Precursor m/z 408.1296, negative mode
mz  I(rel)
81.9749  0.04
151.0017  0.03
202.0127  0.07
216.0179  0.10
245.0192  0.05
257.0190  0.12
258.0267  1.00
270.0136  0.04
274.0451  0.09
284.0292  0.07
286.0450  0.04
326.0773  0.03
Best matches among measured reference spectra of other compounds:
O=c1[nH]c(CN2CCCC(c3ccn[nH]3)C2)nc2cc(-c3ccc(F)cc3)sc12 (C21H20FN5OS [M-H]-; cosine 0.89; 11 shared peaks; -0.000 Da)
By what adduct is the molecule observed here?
[M-H]-
Candidate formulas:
C21H20FN5OS (-0.9 ppm), C17H28FNO5S2 (-5.9 ppm), C13H24F5N5S2 (-6.0 ppm), C13H21F2N7O4S (+6.1 ppm), C10H19F4N7O6 (+8.8 ppm); 156 CHNOPSFCl formulas within 10 ppm
What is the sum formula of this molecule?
C21H20FN5OS
Compound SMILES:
O=c1[nH]c(CN2CCCC(c3ncc[nH]3)C2)nc2cc(-c3ccc(F)cc3)sc12
Proposed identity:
6-(4-fluorophenyl)-2-{[3-(1H-imidazol-2-yl)piperidin-1-yl]methyl}-3H,4H-thieno[3,2-d]pyrimidin-4-one
Which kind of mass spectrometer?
Bruker timsTOF Pro 2
Collision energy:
60 eV
Collision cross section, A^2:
199.8
